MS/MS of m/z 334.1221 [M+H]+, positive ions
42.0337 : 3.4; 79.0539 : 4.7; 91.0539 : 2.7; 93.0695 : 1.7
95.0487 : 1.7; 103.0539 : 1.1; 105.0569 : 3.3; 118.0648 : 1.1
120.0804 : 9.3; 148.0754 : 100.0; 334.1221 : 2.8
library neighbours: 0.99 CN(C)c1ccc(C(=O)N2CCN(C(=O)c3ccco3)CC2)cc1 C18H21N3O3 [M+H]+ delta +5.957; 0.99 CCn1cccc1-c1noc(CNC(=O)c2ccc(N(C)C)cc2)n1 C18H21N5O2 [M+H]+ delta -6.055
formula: C16H19N3O3S
fragments: 148.0754 C9H10NO+, 120.0804 C8H10N+, 105.0569 C7H7N+, 79.0539 C6H7+, 42.0337 C2H4N+
groups: ester; amide; aniline nitrogen; benzene ring; thiazole
smiles: O(CC)C(=O)c1sc(NC(=O)c2ccc(N(C)C)cc2)nc1C
instrument: Orbitrap ID-X
collision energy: NCE 15/20/60 merged
